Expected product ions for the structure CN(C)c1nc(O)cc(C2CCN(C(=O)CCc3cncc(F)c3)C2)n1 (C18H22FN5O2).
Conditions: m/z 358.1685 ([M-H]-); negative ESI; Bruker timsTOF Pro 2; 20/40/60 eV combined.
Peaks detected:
BIG PEAKS (> 30 %) | 207.1252 [C10H15N4O-] / 358.1690 [C18H21FN5O2-]
MID-SIZE PEAKS (5–30 %) | 164.0827 [C8H10N3O-] / 178.0987 [C9H12N3O-]
SMALL PEAKS (≤ 5 %) | 205.1093 [C10H13N4O-]
CCS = 194.9
